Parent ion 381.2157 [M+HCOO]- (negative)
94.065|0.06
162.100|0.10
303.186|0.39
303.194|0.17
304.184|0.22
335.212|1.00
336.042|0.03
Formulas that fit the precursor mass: C14H29FN4O4 (+0.6 ppm), C15H33N2O4P (-0.9 ppm), C17H28N4O3 (+4.0 ppm), C10H25FN10O2 (+8.6 ppm), C14H30ClFN6 (-8.8 ppm); 18 CHNOPSFCl formulas within 10 ppm. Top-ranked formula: C17H28N4O3. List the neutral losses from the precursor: CH2O2 (formic acid from the adduct) to 335.212. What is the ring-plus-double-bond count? 6. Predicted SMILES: COC1(CO)CCCN(C(=O)NCc2c(C3CCC3)cnn2C)C1. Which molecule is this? N-[(4-cyclobutyl-1-methyl-1H-pyrazol-5-yl)methyl]-3-(hydroxymethyl)-3-methoxypiperidine-1-carboxamide. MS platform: Bruker timsTOF Pro 2. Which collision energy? stepped 20/40 eV. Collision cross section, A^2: 190.6.
